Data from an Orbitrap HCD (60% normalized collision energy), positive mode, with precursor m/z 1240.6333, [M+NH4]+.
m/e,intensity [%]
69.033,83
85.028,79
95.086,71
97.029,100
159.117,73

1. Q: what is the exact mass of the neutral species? 1222.5982
2. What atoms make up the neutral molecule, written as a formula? C58H94O27
3. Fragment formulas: 97.029 C5H5O2+; 85.028 C4H5O2+; 69.033 C4H5O+
4. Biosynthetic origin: Terpenoids / Triterpenoids
5. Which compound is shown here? Polygalasaponin V
6. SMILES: CC1OC(OC2C(OC(=O)C34CCC(C)(C)CC3C3=CCC5C6(C)CC(O)C(OC7OC(CO)C(O)C(O)C7O)C(C)(CO)C6CCC5(C)C3(C)CC4)OC(CO)C(O)C2O)C(O)C(OC2OCC(O)(CO)C2O)C1OC1OCC(O)C(O)C1O
7. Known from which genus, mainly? Polygala
